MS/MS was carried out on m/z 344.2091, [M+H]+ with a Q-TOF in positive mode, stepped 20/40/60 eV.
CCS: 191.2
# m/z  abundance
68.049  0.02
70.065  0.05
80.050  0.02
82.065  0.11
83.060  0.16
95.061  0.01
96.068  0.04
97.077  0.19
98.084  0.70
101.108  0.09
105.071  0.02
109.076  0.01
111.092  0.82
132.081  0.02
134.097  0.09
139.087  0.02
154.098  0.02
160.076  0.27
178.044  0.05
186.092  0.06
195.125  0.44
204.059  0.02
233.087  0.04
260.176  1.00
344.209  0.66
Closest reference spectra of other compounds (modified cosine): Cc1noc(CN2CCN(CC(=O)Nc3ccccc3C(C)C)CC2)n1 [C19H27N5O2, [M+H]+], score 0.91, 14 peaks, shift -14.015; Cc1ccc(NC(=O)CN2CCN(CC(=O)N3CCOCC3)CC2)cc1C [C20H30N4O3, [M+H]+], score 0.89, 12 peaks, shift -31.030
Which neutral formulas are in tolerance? C18H25N5O2 (+2.9 ppm), C10H29N7O4S (+4.8 ppm), C13H26ClN9 (+5.4 ppm), C13H25F4N5O (+6.7 ppm), C12H30ClN5O4 (+9.3 ppm); 27 CHNOPSFCl formulas within 10 ppm
Which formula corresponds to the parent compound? C18H25N5O2
Deduced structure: c1(C)c(C)cccc1NC(=O)CN1CCN(Cc2nc(C)no2)CC1
